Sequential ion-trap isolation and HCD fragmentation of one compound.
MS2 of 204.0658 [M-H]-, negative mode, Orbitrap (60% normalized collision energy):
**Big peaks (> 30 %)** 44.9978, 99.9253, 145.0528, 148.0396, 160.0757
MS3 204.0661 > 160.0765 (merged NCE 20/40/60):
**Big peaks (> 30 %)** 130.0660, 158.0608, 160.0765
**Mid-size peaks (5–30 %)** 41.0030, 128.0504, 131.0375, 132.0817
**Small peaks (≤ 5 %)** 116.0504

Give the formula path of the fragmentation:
C11H10NO3- -(CO2)-> C10H10NO-
Q: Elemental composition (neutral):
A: C11H11NO3
Q: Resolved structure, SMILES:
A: CN1C(=O)CCc2ccc(C(=O)O)cc21
